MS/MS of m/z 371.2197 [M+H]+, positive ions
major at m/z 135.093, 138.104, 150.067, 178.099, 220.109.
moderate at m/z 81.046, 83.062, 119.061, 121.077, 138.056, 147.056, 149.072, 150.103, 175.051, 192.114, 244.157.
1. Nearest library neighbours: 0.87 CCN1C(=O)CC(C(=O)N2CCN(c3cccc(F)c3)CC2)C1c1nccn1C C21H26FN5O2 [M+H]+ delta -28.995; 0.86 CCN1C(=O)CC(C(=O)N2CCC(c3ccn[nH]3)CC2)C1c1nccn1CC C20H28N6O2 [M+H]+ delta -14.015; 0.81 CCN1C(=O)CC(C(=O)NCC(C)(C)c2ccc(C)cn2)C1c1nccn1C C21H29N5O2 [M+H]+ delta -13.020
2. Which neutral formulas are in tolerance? C19H26N6O2 (+1.9 ppm), C18H30N2O6 (+5.5 ppm), C21H35ClOS (+7.3 ppm); 50 CHNOPSFCl formulas within 10 ppm
3. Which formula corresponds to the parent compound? C19H26N6O2
4. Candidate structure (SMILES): CCN1C(=O)CC(C(=O)N2CCC(c3cn[nH]c3)CC2)C1c1nccn1C
5. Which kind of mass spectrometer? Bruker timsTOF Pro 2
6. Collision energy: 40 eV
7. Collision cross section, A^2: 185.5
